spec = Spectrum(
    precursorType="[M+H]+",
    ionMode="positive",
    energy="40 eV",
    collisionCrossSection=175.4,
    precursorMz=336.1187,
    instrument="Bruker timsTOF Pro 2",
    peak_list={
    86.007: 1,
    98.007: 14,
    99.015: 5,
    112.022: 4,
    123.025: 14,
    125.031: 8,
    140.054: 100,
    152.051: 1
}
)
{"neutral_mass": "335.1104", "formula": "C16H18FN3O2S", "rdbe": "9", "groups": "amide, benzene ring, thiazole, aryl fluoride", "smiles": "CCC(C)(NC(=O)CNC(=O)c1cccc(F)c1)c1nccs1"}
